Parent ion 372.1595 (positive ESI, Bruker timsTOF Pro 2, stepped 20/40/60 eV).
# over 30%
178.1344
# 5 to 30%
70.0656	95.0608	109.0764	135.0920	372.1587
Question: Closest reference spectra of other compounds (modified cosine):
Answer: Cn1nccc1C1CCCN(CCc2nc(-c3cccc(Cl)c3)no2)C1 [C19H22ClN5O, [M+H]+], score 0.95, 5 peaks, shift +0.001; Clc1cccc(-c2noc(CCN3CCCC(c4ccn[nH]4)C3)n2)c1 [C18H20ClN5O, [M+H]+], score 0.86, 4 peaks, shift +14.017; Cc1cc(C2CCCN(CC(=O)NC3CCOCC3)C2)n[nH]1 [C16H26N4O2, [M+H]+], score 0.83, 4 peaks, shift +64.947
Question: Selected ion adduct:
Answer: [M+H]+
Question: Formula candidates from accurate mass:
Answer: C19H22ClN5O (+2.5 ppm), C14H19F6N5 (-6.0 ppm), C12H18F5N7O (+7.9 ppm); 76 CHNOPSFCl formulas within 10 ppm
Question: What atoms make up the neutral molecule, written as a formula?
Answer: C19H22ClN5O
Question: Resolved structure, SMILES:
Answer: Cn1nccc1C1CCCN(CCc2nc(-c3ccc(Cl)cc3)no2)C1
